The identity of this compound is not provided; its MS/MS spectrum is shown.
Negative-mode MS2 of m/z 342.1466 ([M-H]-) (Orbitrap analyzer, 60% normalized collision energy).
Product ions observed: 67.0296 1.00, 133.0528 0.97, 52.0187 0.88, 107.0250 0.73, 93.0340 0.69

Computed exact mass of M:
343.1532
The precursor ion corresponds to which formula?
C18H20N3O4-
Determine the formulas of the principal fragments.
107.0250 C5H3N2O-; 93.0340 C6H5O-; 67.0296 C3H3N2-; 52.0187 C3H2N-
m/z 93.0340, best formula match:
C6H5O-
Fragment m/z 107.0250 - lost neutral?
C13H17NO3
Suggest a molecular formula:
C18H21N3O4
Determine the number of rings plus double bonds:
10
Substructures:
carboxylic acid, amide, benzene ring, pyrrolidine, pyrazole
Tentative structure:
CCOc1ccc(C2CCCN2C(=O)Cn2ccc(C(=O)O)n2)cc1
